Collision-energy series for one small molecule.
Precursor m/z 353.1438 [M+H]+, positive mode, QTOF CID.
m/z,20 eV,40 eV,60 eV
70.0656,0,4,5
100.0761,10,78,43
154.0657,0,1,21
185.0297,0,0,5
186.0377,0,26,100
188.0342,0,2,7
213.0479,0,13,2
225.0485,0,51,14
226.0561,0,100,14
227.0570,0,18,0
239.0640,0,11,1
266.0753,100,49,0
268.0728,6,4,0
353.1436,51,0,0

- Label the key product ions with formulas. 266.0753 C15H12N3S+; 239.0640 C14H11N2S+; 226.0561 C13H10N2S+; 225.0485 C13H9N2S+; 213.0479 C12H9N2S+; 154.0657 C11H8N+; 100.0761 C5H10NO+
- Formula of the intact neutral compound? C19H20N4OS
- Structural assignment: n1(CCC#N)cc(-c2csc(CN3CCOCC3)n2)c2ccccc21
